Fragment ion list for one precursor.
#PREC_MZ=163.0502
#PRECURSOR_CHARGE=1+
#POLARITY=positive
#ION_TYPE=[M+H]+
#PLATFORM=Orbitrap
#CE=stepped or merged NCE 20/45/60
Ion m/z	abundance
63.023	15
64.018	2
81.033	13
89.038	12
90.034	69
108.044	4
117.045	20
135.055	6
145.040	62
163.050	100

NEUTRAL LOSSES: H2O (water) to 145.040; CO (carbon monoxide) to 135.055; CH2O2 (formic acid (or H2O + CO)) to 117.045
FORMULA: C8H6N2O2
SMILES: [nH]1nc(C(=O)O)c2ccccc12
NAME: Indazole-3-carboxylic acid
